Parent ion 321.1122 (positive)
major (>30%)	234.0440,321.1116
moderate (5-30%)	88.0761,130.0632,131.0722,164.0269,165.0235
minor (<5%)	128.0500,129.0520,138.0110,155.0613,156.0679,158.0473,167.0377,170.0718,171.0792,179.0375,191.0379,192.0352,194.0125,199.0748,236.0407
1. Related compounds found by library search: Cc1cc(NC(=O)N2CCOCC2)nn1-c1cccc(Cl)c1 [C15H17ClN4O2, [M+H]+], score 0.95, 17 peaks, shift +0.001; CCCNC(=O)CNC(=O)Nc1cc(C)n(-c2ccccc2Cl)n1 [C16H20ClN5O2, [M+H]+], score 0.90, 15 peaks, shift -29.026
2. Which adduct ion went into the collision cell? [M+H]+
3. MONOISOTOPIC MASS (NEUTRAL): 320.1040
4. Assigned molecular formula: C15H17ClN4O2
5. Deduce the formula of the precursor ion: C15H18ClN4O2+
6. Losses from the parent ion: C4H9NO (morpholine) to 234.0440
7. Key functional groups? urea; benzene ring; morpholine; pyrazole; aryl chloride
8. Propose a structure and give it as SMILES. Cc1cc(NC(=O)N2CCOCC2)nn1-c1ccccc1Cl
9. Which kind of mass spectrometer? Bruker timsTOF Pro 2
10. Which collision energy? 20/40/60 eV combined
11. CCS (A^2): 175.6
